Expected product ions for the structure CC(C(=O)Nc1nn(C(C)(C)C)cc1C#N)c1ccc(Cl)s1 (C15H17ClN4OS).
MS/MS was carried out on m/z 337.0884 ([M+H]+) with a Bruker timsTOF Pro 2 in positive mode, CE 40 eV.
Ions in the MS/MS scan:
mz = { 109.011, 109.051, 111.027, 133.051, 135.031, 144.988, 172.983, 217.055, 227.039, 228.046 };
intensity = { 23, 18, 4, 2, 4, 100, 11, 5, 3, 2 };
assignment = ["C6H5S+", "C4H5N4+", "C6H7S+", "C6H5N4+", "C5H3N4O+", "C6H6ClS+", "C7H6ClOS+", "C10H9N4S+", "C11H7N4S+", ""]
